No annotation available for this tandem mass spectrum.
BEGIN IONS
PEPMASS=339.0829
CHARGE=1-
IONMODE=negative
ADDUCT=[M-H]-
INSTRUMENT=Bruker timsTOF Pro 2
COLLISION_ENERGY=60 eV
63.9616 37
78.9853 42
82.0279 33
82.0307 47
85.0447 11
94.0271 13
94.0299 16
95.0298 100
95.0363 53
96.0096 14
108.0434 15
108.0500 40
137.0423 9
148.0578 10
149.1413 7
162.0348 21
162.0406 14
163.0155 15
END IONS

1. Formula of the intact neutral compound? C15H17FN2O4S
2. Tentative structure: Cc1cc(CS(=O)(=O)CC(=O)NC(C)c2ccc(F)cc2)no1
3. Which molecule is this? N-[1-(4-fluorophenyl)ethyl]-2-[(5-methyl-1,2-oxazol-3-yl)methanesulfonyl]acetamide
